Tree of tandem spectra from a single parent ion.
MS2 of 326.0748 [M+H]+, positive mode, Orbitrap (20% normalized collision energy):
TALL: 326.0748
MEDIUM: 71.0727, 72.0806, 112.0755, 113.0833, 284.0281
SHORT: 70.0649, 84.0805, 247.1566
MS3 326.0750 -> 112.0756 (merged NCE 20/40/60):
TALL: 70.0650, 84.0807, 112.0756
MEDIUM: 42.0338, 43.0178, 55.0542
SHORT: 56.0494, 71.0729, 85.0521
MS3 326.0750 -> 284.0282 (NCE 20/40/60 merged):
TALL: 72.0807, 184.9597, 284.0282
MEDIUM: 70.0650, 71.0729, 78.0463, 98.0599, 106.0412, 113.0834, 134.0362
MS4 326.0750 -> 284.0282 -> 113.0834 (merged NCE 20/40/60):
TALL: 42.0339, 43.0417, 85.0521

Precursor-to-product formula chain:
C15H21BrNO2+ -(C9H11BrO)-> C6H10NO+
C15H21BrNO2+ -(C3H6)-> C12H15BrNO2+ -(C6H4BrO)-> C6H11NO+
formula	C15H20BrNO2
name	2-[2-bromo-4-(propan-2-yl)phenoxy]-1-(pyrrolidin-1-yl)ethanone
smiles	CC(C)c1ccc(OCC(=O)N2CCCC2)c(Br)c1
